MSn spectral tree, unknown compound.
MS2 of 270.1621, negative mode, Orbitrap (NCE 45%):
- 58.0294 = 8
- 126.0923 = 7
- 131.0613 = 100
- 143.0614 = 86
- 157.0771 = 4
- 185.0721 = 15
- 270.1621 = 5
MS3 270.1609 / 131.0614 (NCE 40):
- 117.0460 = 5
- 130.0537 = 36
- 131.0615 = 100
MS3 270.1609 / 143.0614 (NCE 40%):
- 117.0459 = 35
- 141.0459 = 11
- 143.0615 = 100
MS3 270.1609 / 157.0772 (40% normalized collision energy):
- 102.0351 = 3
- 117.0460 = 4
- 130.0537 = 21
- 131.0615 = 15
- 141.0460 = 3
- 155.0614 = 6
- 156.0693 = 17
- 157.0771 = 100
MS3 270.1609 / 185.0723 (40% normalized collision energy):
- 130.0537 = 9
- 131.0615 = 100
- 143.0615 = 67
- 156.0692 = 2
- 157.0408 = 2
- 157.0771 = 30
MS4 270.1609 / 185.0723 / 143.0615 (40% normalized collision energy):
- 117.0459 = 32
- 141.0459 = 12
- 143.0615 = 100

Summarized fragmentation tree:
C16H20N3O-, minus C8H13NO gives C8H7N2-
C16H20N3O-, minus C7H13NO gives C9H7N2-
C16H20N3O-, minus C6H11NO gives C10H9N2-
C16H20N3O-, minus C5H11N gives C11H9N2O-, minus C2H2O gives C9H7N2-
Ionized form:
[M-H]-
Which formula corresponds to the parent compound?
C16H21N3O
Structure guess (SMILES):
O=C(CCCc1nc2ccccc2[nH]1)NC1CCCC1
